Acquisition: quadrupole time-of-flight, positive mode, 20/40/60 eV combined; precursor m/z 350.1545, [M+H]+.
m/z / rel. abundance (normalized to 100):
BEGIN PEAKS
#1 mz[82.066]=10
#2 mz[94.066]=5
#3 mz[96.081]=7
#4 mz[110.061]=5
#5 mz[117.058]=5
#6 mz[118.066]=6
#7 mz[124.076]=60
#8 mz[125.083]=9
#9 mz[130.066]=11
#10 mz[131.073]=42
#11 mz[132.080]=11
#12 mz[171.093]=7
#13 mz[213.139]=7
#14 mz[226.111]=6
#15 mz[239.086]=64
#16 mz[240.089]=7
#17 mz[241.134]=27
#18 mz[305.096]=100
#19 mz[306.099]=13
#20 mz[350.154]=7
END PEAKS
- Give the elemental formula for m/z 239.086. C11H15N2O2S+
- Neutral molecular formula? C17H23N3O3S
- What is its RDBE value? 8
- Output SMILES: CC(C)c1cnc(CN2CCc3ccc(S(=O)(=O)N(C)C)cc32)o1
- Name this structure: N,N-dimethyl-1-{[5-(propan-2-yl)-1,3-oxazol-2-yl]methyl}-2,3-dihydro-1H-indole-6-sulfonamide
